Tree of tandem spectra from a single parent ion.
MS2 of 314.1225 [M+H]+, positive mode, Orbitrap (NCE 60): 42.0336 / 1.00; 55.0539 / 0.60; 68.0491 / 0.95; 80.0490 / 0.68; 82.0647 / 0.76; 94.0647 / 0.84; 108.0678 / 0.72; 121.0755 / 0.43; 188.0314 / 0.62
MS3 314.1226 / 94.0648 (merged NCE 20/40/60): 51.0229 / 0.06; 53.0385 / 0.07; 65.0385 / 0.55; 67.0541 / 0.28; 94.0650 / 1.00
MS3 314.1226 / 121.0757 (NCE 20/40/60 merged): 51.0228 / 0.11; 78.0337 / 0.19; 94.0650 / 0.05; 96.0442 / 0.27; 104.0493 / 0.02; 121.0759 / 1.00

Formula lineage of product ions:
C13H15F3N5O+, minus C7H7F3N4O gives C6H8N+
C13H15F3N5O+, minus C6H6F3N3O gives C7H9N2+
- Anyone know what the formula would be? C13H14F3N5O
- Compound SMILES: C(Cn1ccnn1)N1CC(Oc2cccc(C(F)(F)F)n2)C1
